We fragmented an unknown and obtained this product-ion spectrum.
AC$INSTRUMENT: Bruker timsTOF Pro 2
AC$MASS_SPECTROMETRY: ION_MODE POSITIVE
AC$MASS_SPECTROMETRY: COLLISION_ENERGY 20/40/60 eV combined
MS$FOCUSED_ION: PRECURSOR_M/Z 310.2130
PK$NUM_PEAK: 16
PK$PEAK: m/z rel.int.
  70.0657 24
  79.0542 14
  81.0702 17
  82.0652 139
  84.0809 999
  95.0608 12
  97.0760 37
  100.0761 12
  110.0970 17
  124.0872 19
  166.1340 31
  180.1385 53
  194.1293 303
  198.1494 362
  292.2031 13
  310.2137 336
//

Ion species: [M+H]+. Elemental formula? C16H27N3O3. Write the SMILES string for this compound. C1CC(C)(O)C(C2CCCN2Cc2nc(CCC)no2)CO1.
